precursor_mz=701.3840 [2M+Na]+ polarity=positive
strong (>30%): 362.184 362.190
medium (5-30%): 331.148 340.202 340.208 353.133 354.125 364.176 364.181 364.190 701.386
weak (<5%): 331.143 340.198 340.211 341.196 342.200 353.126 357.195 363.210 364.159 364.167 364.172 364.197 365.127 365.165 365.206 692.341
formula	C17H29N3O2S
instrument	Bruker timsTOF Pro 2
collision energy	20 eV
ccs	259.1
